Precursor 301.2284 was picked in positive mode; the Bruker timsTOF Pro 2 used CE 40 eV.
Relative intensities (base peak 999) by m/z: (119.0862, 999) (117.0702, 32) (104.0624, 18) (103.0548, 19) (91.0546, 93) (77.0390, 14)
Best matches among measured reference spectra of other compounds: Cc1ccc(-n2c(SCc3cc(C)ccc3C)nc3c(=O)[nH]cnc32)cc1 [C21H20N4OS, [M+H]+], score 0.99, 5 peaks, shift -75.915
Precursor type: [M+H]+
Candidate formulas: C18H33ClO (-2.9 ppm), C19H28N2O (+3.2 ppm), C9H26F2N8O (+4.5 ppm), C16H32N2OS (-8.0 ppm), C12H25FN8 (+8.3 ppm); 8 CHNOPSFCl formulas within 10 ppm
Q: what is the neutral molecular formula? C19H28N2O
Annotated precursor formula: C19H29N2O+
Annotated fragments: 119.0862 C9H11+; 117.0702 C9H9+; 91.0546 C7H7+
Diagnostic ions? 91.0546 = benzyl/tropylium
Report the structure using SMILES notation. Cc1cccc(CNC2(C(=O)NCC3CC3)CCCC2)c1C
